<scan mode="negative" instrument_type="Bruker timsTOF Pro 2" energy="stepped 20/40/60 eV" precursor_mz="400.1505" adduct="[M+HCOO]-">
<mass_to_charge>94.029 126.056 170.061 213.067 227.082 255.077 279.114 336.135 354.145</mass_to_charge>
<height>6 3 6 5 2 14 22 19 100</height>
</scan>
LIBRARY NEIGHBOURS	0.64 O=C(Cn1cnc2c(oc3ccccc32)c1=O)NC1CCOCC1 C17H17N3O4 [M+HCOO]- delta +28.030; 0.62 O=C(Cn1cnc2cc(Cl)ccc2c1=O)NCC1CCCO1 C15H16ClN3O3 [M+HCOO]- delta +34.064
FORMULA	C19H21N3O4
FRAGMENTS	354.145 C19H20N3O4-; 336.135 C19H18N3O3-; 279.114 C17H15N2O2-; 255.077 C14H11N2O3-; 94.029 C5H4NO-
NEUTRAL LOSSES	CH2O2 (formic acid from the adduct) to 354.145
SMILES	CNC(=O)CC1CN(C(=O)c2ccc(Oc3ccccn3)cc2)CC1O
